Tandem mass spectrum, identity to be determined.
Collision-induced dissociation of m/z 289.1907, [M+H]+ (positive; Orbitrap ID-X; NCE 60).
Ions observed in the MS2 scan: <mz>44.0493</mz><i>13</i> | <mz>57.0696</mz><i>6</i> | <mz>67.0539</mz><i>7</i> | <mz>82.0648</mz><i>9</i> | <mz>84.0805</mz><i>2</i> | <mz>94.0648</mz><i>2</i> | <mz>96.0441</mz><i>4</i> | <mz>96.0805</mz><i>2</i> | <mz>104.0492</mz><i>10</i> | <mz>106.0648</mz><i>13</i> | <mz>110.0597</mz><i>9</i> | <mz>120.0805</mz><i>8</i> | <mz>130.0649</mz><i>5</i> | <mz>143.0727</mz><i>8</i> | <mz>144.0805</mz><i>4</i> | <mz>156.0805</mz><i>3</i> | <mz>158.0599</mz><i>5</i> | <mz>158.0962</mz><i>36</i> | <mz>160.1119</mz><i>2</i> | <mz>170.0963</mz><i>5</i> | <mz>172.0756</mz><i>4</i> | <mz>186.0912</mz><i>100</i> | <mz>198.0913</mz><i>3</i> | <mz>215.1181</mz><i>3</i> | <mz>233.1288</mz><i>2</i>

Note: [M+H]+ assumed; M = 289.1907 - 1.0073 = 288.1834 Da.
6 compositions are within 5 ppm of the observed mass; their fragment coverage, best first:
C17H24N2O2 -1.2 ppm, 99%
C10H21FN8O +4.1 ppm, 90%
C7H22F2N8O2 +0.2 ppm, 71%
C12H25ClN6 +1.7 ppm, 59%
C10H24N8S -3.6 ppm, 24%
The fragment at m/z 233.1288 argues against C10H21FN8O, since only C17H24N2O2 gives a fit, namely C13H17N2O2+.
Most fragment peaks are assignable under C17H24N2O2, so it is kept (-1.2 ppm, RDBE 7).
Annotated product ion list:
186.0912 C12H12NO+, loss of C5H13NO
158.0962 C11H12N+, loss of C6H13NO2
143.0727 C10H9N+, loss of C7H16NO2
120.0805 C8H10N+, loss of C9H15NO2
110.0597 C6H8NO+, loss of C11H17NO
106.0648 C7H8N+, loss of C10H17NO2
104.0492 C7H6N+, loss of C10H19NO2
82.0648 C5H8N+, loss of C12H17NO2
44.0493 C2H6N+, loss of C15H19NO2
What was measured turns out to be CC(C)(C)OC(=O)C12CNCC1CN(c1ccccc1)C2, i.e. C17H24N2O2.
